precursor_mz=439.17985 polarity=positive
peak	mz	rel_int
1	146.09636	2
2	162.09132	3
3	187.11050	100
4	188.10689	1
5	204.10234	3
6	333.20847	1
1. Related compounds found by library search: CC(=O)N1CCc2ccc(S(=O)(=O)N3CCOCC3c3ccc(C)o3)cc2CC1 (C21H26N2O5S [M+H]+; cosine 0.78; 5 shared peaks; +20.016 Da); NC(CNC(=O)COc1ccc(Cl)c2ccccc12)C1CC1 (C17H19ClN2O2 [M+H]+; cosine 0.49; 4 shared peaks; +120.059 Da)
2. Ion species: [M+H]+
3. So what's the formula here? C23H26N4O3S
4. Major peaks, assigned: 187.11050 C11H13N3+
5. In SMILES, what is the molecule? CC(=O)N1CCc2ccc(S(=O)(=O)Nc3cc(-c4cc(C)cc(C)c4)[nH]n3)cc2CC1
6. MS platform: Orbitrap ID-X
7. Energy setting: 45% (normalized)
